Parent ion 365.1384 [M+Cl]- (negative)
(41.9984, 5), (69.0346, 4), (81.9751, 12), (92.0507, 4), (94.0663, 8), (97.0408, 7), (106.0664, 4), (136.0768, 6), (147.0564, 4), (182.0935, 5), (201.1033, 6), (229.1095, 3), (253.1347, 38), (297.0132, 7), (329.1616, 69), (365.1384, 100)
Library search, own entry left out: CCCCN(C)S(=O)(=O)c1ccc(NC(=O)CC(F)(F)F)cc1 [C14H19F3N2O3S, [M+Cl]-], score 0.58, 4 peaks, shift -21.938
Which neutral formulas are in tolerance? C15H24F2N4S (+0.1 ppm), C17H22N4O3 (-0.6 ppm), C17H30O2S2 (+0.8 ppm), C10H28ClN6O2P (-3.0 ppm); 21 CHNOPSFCl formulas within 5 ppm
What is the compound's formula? C17H22N4O3
Proposed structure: CC(NC(=O)Cn1cc(C2(O)CCOCC2)nn1)c1ccccc1
Instrument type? Orbitrap ID-X, MSn scans merged into one pseudo-MS2
Energy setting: NCE 15/20/40/60 merged
